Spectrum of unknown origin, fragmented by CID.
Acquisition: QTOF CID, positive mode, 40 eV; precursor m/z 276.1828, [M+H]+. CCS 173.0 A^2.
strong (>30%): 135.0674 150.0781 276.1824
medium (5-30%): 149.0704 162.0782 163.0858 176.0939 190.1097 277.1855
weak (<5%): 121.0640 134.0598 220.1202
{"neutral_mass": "275.1746", "formula": "C14H21N5O", "rdbe": "7", "groups": "aniline nitrogen", "smiles": "Cc1nnc2ccc(NCC3CCOC(C)(C)C3)nn12"}
